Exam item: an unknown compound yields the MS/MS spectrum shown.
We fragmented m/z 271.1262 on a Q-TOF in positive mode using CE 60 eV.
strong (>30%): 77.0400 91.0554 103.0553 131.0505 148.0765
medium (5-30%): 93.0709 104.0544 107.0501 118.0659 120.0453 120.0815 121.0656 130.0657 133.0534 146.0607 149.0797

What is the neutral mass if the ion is [M+H]+? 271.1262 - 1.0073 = 270.1189 Da.
Taking C13H16F2N2O2 from the 22 candidates at 10 ppm (+3.5 ppm error, RDBE 6).
Given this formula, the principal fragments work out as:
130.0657 C9H8N+, loss of C4H9F2NO2
118.0659 C5H9FNO+, loss of C8H8FNO
Formula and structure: C13H16F2N2O2; CC(F)(F)CNC(=O)C1NCCOc2ccccc21
